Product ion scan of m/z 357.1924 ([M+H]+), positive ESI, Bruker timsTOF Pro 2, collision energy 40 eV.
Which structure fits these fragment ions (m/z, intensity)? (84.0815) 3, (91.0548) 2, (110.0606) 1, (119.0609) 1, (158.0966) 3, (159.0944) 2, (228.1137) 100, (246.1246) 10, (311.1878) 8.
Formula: C19H24N4O3
Smiles: C1CCCN(C(=O)c2nc(C)n(-c3ccccc3C(C)C)n2)C1C(=O)O
